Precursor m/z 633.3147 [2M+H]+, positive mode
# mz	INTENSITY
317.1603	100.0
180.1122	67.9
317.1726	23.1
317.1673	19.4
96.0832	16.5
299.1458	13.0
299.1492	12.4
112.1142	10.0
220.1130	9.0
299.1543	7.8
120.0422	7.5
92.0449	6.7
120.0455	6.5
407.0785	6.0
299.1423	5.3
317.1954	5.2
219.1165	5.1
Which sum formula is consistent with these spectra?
C16H20N4O3
Calculate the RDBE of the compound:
9
What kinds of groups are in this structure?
amide, alcohol, pyridine, piperidine
Structure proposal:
Cc1noc(CC2(O)CCCN(C(=O)Cc3cccnc3)C2)n1
Exam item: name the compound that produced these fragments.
1-{3-hydroxy-3-[(3-methyl-1,2,4-oxadiazol-5-yl)methyl]piperidin-1-yl}-2-(pyridin-3-yl)ethan-1-one
Which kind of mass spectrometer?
Bruker timsTOF Pro 2
Which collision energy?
60 eV
CCS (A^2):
230.1
